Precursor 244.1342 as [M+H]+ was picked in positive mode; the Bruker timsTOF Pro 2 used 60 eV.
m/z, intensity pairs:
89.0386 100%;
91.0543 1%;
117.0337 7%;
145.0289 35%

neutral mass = 243.1259
precursor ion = C15H18NO2+
fragments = 145.0289 C9H5O2+; 117.0337 C8H5O+; 89.0386 C7H5+
formula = C15H17NO2
rdbe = 8
groups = amide; benzene ring; furan
smiles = CC(C)C1CC1NC(=O)c1coc2ccccc12
name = rac-N-[(1R,2S)-2-(propan-2-yl)cyclopropyl]-1-benzofuran-3-carboxamide
